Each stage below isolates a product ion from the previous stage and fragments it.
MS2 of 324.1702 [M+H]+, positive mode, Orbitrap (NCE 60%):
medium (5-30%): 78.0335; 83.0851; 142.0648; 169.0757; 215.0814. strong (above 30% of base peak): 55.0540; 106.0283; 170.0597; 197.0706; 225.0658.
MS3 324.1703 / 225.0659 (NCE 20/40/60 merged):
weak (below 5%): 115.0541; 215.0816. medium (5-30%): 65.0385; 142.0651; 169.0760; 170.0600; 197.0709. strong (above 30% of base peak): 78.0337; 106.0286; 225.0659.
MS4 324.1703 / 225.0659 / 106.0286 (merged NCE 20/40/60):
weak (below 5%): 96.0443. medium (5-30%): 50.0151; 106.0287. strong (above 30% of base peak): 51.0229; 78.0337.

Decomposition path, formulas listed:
C19H22N3O2+, minus C6H13N gives C13H9N2O2+, minus C7H5NO gives C6H4NO+
1. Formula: C19H21N3O2
2. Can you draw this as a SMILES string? O=C(Nc1cccc(C(=O)NC2CCCCC2)c1)c1cccnc1
